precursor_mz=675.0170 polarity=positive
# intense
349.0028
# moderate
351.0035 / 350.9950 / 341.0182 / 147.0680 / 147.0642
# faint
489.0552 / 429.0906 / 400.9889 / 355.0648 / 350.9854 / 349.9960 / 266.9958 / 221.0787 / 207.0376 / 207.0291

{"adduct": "[2M+Na]+", "formula": "C13H11ClN2O4S", "smiles": "COC(=O)c1cccc(S(=O)(=O)Nc2ncccc2Cl)c1", "instrument": "Bruker timsTOF Pro 2", "collision_energy": "40 eV", "ccs": "239.1"}
